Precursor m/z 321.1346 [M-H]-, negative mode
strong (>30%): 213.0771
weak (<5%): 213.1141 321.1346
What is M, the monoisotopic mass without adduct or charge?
322.1430
Formula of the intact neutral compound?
C18H18N4O2
Structure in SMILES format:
CC(Cc1ccco1)N1CC(O)=C(c2nc3ccccc3[nH]2)C1=N
What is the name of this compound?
4-(1H-benzimidazol-2-yl)-1-[1-(furan-2-yl)propan-2-yl]-5-imino-2,5-dihydro-1H-pyrrol-3-ol
Instrument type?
Orbitrap ID-X
Which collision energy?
20% (normalized)
